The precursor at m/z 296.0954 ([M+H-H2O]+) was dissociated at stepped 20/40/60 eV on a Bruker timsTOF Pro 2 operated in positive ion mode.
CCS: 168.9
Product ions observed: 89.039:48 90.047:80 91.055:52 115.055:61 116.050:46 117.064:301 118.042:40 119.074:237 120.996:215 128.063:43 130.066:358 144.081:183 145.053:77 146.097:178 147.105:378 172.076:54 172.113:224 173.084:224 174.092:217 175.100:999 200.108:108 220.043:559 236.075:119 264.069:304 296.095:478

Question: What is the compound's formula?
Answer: C14H19NO5S
Question: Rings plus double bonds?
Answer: 6
Question: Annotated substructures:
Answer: carboxylic acid; methoxy; aniline nitrogen; sulfonamide; benzene ring
Question: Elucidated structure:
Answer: COCCS(=O)(=O)Nc1cc2c(cc1C(=O)O)CCCC2
